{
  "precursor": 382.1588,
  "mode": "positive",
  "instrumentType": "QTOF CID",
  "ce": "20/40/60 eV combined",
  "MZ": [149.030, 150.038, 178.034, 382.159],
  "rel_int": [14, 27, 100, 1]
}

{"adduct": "[M+H]+", "formula": "C21H23N3O2S", "name": "3-methyl-6-{[4-(2-phenylacetyl)piperazin-1-yl]methyl}-2,3-dihydro-1,3-benzothiazol-2-one", "smiles": "Cn1c(=O)sc2cc(CN3CCN(C(=O)Cc4ccccc4)CC3)ccc21"}
